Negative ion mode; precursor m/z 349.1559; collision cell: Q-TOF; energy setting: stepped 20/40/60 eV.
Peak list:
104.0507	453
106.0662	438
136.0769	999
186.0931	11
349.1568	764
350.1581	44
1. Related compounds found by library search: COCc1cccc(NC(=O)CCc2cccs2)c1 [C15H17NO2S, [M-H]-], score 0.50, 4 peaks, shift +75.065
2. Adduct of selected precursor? [M-H]-
3. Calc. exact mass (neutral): 350.1630
4. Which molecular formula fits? C21H22N2O3
5. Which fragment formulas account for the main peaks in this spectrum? 136.0769 C8H10NO-; 106.0662 C7H8N-; 104.0507 C7H6N-
6. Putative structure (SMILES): COCc1ccc(NC(=O)CCCc2ncc(-c3ccccc3)o2)cc1
7. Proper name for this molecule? N-[4-(methoxymethyl)phenyl]-4-(5-phenyl-1,3-oxazol-2-yl)butanamide
